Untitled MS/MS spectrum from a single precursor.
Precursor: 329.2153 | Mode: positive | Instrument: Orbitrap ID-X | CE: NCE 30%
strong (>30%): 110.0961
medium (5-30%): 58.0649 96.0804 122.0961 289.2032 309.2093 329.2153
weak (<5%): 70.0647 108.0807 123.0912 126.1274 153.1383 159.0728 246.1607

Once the [M+H]+ adduct is accounted for, M = 329.2153 - 1.0073 = 328.2080 Da.
Elemental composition C16H26F2N4O (+1.7 ppm, RDBE 5), picked from 8 formulas within 5 ppm.
Main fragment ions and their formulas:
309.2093 C16H26FN4O+, loss of hydrogen fluoride (FH)
289.2032 C16H25N4O+, loss of F2H2
126.1274 C8H16N+, loss of C8H11F2N3O
122.0961 C8H12N+, loss of C8H15F2N3O
110.0961 C7H12N+, loss of C9H15F2N3O
96.0804 C6H10N+, loss of C10H17F2N3O
58.0649 C3H8N+, loss of C13H19F2N3O
Correct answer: Cc1nn(C(F)F)c(C)c1CC(=O)NCCC1CCN(C)CC1 with formula C16H26F2N4O
